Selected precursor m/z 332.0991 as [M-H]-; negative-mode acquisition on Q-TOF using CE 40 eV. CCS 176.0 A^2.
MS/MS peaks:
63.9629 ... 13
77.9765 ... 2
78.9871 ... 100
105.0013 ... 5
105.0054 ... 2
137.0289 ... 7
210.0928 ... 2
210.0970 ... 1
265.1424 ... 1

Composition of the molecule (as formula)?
C14H23NO4S2
Which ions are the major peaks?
137.0289 C4H9O3S-, 105.0013 C3H5O2S-, 78.9871 CH3O2S-, 63.9629 O2S-
Identify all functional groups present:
amide; sulfone; methoxy; thiophene
Structural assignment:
COCCS(=O)(=O)CC(=O)NC(c1cccs1)C(C)(C)C
Common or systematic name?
N-[2,2-dimethyl-1-(thiophen-2-yl)propyl]-2-(2-methoxyethanesulfonyl)acetamide
